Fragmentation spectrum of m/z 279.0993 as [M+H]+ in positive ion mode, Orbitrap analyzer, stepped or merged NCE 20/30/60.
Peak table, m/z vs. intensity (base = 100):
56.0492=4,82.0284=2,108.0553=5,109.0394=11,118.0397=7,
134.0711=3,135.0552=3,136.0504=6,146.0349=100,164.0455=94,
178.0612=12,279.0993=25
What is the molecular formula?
C14H10N6O
Which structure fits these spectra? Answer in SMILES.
c1cc(NC(=O)c2cnn3cccnc23)cc2[nH]ncc12
